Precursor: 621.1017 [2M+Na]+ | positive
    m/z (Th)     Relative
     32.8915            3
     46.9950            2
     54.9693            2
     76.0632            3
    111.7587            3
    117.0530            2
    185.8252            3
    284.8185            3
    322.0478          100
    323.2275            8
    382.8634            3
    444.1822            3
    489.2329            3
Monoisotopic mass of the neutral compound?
299.0574
Molecular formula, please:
C14H10ClN5O
Substructures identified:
amide, benzene ring, pyridine, aryl chloride
Assigned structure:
c1(NC(=O)c2nccnc2N)ccc2c(Cl)cccc2n1
Instrument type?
Bruker timsTOF Pro 2
Which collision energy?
stepped 20/40/60 eV
Collision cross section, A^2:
239.0
